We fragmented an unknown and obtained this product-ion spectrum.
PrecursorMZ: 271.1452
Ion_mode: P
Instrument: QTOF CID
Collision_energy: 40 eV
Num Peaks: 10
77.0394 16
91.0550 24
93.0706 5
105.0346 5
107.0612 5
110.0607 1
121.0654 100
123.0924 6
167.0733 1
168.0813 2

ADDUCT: [M+H]+
FORMULA: C16H18N2O2
SMILES: CCN(C(=O)C(OC)c1ccccc1)c1cccnc1
